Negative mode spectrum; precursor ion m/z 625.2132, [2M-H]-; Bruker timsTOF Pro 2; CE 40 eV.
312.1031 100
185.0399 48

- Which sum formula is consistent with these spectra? C13H19N3O4S
- Unsaturation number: 6
- What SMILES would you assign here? CC1(C(=O)O)CCCN1S(=O)(=O)c1cnn(C2CCC2)c1
